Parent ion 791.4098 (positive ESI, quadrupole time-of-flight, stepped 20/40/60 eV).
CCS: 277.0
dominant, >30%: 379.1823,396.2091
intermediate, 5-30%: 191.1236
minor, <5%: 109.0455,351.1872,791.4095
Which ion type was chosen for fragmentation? [2M+H]+
What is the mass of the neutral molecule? 395.2009
Calculated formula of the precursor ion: C46H53F2N6O4+
Fragment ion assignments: 351.1872 C22H24FN2O+; 191.1236 C13H16F+
Based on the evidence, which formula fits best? C23H26FN3O2
Which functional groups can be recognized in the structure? amide; urea; benzene ring; aryl fluoride
Candidate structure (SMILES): C1CCCCC1(Cc1cccc(F)c1)C(=O)Nc1ccc2c(c1)N(C(N)=O)CC2
